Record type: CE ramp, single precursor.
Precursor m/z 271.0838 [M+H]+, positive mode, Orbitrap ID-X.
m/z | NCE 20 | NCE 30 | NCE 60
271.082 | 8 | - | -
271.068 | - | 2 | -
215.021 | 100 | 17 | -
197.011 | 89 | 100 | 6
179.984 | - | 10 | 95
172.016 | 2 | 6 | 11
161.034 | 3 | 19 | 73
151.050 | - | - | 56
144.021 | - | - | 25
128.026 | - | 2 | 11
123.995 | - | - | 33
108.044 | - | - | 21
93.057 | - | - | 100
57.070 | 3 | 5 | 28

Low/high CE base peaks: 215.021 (C8H8ClN2O3+) / 93.057 (C6H7N+).
1. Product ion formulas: 215.021 C8H8ClN2O3+, 197.011 C8H6ClN2O2+, 179.984 C8H3ClNO2+, 172.016 C7H7ClNO2+, 161.034 C8H5N2O2+, 151.050 C7H7N2O2+, 144.021 C6H7ClNO+, 128.026 C6H7ClN+
2. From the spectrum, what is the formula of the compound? C12H15ClN2O3
3. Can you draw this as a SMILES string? CC(C)(C)NC(=O)Nc1cc(C(=O)O)ccc1Cl
